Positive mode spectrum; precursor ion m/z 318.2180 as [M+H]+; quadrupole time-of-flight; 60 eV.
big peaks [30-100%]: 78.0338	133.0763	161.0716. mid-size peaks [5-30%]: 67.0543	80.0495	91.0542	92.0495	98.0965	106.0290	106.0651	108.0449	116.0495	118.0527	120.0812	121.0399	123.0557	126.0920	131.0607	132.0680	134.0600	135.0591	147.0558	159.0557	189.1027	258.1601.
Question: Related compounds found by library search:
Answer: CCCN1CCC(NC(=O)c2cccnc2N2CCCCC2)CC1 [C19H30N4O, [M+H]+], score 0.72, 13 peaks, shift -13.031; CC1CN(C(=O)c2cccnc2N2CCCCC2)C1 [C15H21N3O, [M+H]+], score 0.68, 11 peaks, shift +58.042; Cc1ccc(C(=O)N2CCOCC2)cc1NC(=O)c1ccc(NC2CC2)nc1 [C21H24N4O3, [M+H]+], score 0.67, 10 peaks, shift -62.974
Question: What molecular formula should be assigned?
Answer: C18H27N3O2
Question: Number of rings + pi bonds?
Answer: 7
Question: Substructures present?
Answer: amide; methoxy; pyridine; piperidine
Question: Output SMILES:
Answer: COC1(CNc2ccc(C(=O)N3CCC(C)CC3)cn2)CCC1
